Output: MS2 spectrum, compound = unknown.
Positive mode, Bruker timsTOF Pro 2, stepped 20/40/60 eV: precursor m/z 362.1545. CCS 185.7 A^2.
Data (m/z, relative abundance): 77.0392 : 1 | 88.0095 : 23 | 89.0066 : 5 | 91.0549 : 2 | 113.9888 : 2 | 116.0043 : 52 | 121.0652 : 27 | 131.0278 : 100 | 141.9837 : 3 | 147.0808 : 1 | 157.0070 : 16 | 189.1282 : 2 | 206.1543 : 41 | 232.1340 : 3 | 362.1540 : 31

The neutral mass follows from [M+H]+ as 362.1545 - 1.0073 = 361.1472 Da.
Neutral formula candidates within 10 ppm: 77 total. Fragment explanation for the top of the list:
C15H24FN3O4S +0.2 ppm, 98%
C11H23N9OS2 +1.5 ppm, 75%
C10H25ClFN7O2S +2.6 ppm, 80%
C9H25FN7O3PS +3.0 ppm, 81%
C18H23N3O3S +3.4 ppm, 98%
Candidate C18H23N3O3S preferred (+3.4 ppm, RDBE 9); candidates such as C15H24FN3O4S achieve the same coverage only with more heteroatom kinds.
Fragments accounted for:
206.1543 C13H20NO+, loss of C5H4N2O2S
131.0278 C4H7N2OS+, loss of C14H17NO2
121.0652 C8H9O+, loss of C10H15N3O2S
116.0043 C3H4N2OS+, loss of C15H20NO2
88.0095 C2H4N2S+, loss of C16H20NO3
All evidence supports C18H23N3O3S with the connectivity COc1ccc(C2CCCCCN2C(=O)Nc2ncc(OC)s2)cc1.
